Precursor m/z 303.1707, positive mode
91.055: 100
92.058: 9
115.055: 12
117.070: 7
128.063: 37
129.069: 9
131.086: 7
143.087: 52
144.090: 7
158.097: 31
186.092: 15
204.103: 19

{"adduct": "[M+H]+", "neutral_mass": "302.1630", "candidate_formulas": "C17H22N2O3 (+1.3 ppm), C12H22F4N2O2 (+5.6 ppm), C17H22F4 (-7.7 ppm); 21 CHNOPSFCl formulas within 10 ppm", "formula": "C17H22N2O3", "rdbe": "8", "smiles": "O=C(NC1C2COCC21)N1CCC(CO)(c2ccccc2)C1", "name": "3-(hydroxymethyl)-N-[(1R,5S,6R)-3-oxabicyclo[3.1.0]hexan-6-yl]-3-phenylpyrrolidine-1-carboxamide", "instrument": "Bruker timsTOF Pro 2", "collision_energy": "stepped 20/40/60 eV", "ccs": "175.9"}
